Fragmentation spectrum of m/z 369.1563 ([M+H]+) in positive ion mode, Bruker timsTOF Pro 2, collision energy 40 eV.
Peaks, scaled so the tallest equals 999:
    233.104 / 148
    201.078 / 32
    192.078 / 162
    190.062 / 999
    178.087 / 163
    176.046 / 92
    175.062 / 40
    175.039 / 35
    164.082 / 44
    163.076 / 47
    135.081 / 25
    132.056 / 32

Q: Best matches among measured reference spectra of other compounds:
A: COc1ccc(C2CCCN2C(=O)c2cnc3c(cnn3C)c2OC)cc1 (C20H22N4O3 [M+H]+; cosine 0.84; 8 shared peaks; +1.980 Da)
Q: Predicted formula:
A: C19H20N4O4
Q: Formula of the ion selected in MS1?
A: C19H21N4O4+
Q: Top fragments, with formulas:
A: 233.104 C11H13N4O2+; 192.078 C9H10N3O2+; 190.062 C9H8N3O2+; 178.087 C10H12NO2+; 176.046 C8H6N3O2+; 175.062 C8H7N4O+; 164.082 C8H10N3O+; 163.076 C10H11O2+
Q: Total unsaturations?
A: 12
Q: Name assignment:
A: 8-methoxy-4-{4-methoxy-1-methyl-1H-pyrazolo[3,4-b]pyridine-5-carbonyl}-2,3,4,5-tetrahydro-1,4-benzoxazepine
Q: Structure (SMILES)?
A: c1cc(OC)cc2c1CN(C(=O)c1cnc3c(cnn3C)c1OC)CCO2
